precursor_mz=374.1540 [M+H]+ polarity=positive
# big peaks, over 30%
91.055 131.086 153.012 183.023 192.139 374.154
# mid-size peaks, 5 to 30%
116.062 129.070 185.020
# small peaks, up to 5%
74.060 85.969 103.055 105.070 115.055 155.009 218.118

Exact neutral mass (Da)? 373.1460
Molecular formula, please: C19H23N3O3S
Assign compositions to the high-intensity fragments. 192.139 C12H18NO+; 153.012 C6H5N2OS+; 131.086 C10H11+; 129.070 C10H9+; 116.062 C9H8+; 115.055 C9H7+; 91.055 C7H7+
Structure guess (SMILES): O=C(Nc1nc2c(s1)COCC2)N1CCOC(CCc2ccccc2)C1
Name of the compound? 2-(2-phenylethyl)-N-{4H,6H,7H-pyrano[4,3-d][1,3]thiazol-2-yl}morpholine-4-carboxamide
Which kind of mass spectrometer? Bruker timsTOF Pro 2
Collision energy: 20/40/60 eV combined
Collision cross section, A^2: 186.3
